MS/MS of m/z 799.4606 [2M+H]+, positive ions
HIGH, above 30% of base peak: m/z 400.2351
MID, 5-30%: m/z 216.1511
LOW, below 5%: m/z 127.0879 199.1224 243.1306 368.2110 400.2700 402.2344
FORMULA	C21H29N5O3
SMILES	c1cccc(-n2ncc(NC(=O)NC3CCN(C(=O)OC)CC3)c2C(C)C)c1C
INSTRUMENT	Bruker timsTOF Pro 2
COLLISION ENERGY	40 eV
CCS	293.7
